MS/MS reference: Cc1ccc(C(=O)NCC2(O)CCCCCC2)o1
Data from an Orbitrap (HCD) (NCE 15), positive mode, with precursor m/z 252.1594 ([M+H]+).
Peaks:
strong (>30%): 234.1490
medium (5-30%): 109.0281 126.0546 138.0547
weak (<5%): 109.1008
